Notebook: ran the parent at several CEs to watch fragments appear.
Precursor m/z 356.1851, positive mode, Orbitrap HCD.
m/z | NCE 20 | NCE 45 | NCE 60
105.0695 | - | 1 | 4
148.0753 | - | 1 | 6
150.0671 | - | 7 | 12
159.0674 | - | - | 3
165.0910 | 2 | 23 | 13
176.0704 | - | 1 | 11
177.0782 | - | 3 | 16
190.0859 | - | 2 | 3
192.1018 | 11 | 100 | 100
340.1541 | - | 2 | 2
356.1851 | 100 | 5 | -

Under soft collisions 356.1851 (C21H26NO4+) leads; under hard collisions 192.1018 (C11H14NO2+) leads.
Adduct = [M+H]+
Fragments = 192.1018 C11H14NO2+; 177.0782 C10H11NO2+; 176.0704 C10H10NO2+; 165.0910 C10H13O2+; 150.0671 C9H10O2+
Formula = C21H25NO4
Class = Alkaloids and derivatives / Protoberberine alkaloids and derivatives
Smiles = COc1cc2c(cc1OC)C1Cc3ccc(OC)c(OC)c3CN1CC2
Name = D-Tetrahydropalmatine
